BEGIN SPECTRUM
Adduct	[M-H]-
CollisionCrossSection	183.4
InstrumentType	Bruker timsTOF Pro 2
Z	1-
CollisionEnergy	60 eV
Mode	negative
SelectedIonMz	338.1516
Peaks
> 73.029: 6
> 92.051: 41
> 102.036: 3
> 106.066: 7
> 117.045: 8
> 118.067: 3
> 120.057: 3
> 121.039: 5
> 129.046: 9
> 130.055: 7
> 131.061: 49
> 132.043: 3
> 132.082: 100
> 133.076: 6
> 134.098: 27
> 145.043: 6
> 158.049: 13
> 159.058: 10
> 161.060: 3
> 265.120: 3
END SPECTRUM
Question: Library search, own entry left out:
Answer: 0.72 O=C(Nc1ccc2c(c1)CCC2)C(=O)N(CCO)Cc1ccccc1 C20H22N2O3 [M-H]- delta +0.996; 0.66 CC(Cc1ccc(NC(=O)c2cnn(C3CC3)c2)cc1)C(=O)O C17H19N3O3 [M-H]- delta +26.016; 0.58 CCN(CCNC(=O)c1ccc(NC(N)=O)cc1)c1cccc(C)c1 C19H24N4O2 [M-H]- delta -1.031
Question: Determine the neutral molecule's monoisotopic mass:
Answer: 339.1583
Question: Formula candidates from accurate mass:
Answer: C19H21N3O3 (+1.7 ppm), C17H26NO4P (-3.2 ppm), C19H21F4N (-6.3 ppm); 43 CHNOPSFCl formulas within 10 ppm
Question: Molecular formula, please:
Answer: C19H21N3O3
Question: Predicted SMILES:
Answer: CC(Cc1ccc(NC(=O)C2CCc3ncncc3C2)cc1)C(=O)O
